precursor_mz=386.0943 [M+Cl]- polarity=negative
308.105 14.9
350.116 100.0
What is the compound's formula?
C16H21N3O4S
Best-matching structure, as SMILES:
CCNS(=O)(=O)c1cc(-c2c(CC)noc2NC(C)=O)ccc1C
Any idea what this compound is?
N-{3-ETHYL-4-[3-(ETHYLSULFAMOYL)-4-METHYLPHENYL]-1,2-OXAZOL-5-YL}ACETAMIDE
Instrument:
Orbitrap ID-X
Collision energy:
NCE 15
